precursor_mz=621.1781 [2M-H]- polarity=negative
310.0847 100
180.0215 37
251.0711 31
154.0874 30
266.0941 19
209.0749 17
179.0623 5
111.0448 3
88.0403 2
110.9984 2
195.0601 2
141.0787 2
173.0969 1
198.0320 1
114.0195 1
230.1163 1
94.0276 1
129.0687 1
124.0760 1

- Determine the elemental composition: C15H18ClNO4
- Compute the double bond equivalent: 7
- Tentative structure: OC(=O)CN(C)C(=O)C1(c2ccccc2Cl)CCOCC1
- MS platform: Bruker timsTOF Pro 2
- CE: 60 eV
- Collision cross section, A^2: 234.4
